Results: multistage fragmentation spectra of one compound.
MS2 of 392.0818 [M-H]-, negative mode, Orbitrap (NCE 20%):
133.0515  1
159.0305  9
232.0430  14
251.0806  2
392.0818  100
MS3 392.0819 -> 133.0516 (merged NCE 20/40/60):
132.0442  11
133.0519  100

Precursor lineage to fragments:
C19H14N5O3S- -(C13H9NO3S)-> C6H5N4-
- What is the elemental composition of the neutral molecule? C19H15N5O3S
- Structure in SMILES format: O=C(Nc1nc2ccncc2[nH]1)c1ccc(NS(=O)(=O)c2ccccc2)cc1
